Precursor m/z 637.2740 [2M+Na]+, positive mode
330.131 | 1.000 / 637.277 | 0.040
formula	C16H21NO5
instrument	Bruker timsTOF Pro 2
collision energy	stepped 20/40/60 eV
ccs	269.0
